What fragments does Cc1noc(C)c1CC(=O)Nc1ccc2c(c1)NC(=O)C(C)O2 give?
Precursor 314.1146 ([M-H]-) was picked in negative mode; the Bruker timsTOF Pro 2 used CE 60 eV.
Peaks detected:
69.0331 170
94.0293 962
121.0411 366
132.0340 362
148.0271 999
149.0353 830
159.0187 331
175.0499 341
CCS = 178.9
